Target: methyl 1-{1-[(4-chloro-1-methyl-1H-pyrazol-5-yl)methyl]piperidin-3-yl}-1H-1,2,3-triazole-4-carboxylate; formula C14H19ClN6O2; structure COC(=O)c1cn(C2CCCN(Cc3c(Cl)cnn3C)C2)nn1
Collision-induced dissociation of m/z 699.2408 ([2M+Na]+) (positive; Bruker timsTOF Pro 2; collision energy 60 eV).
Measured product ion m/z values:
129.022=0.92 = C5H6ClN2+
163.124=0.02 = C10H15N2+
212.095=1.00 = C10H15ClN3+
214.096=0.12
CCS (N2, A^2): 255.6
